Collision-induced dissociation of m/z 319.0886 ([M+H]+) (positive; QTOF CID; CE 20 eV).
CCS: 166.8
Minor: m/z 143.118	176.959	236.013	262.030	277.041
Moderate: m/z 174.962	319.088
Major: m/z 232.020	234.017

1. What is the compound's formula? C13H19ClN2O3S
2. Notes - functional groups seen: amide; sulfonamide; benzene ring; aryl chloride
3. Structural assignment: CC(C)NC(=O)CN(CC)S(=O)(=O)c1ccccc1Cl
